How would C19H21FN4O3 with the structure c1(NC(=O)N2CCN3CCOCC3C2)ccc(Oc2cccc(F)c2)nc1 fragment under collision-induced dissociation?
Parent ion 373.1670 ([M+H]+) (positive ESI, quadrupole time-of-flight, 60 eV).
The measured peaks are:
**+++ [over 30%]** 119.0243	231.0572
**++ [5 to 30%]** 91.0294	95.0292	133.0449	137.0350	141.0578	143.1182	155.0616	158.0409	161.0650	175.0669	183.0567	185.0514	203.0619	211.0508
